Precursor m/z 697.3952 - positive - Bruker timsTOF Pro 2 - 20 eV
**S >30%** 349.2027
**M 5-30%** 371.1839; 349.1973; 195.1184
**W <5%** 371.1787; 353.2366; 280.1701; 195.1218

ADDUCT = [2M+H]+
NEUTRAL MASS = 348.1950
FORMULA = C21H24N4O
GROUPS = amide; benzene ring
SMILES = Cc1ccc(C(NC(=O)CCCn2cncn2)c2ccccc2)cc1C
